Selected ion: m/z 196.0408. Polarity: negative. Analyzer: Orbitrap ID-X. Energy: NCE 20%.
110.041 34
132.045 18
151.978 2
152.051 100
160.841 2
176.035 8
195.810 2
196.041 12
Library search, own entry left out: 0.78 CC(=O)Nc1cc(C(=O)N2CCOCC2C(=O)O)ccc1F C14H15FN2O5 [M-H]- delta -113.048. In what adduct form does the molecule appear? [M-H]-. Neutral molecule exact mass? 197.0488. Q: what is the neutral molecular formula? C9H8FNO3. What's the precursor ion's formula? C9H7FNO3-. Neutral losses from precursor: FH (hydrogen fluoride) to 176.035; CO2 (carbon dioxide) to 152.051. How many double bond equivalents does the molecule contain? 6. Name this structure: 3-acetamido-4-fluorobenzoic acid. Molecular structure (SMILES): CC(=O)Nc1cc(C(=O)O)ccc1F.
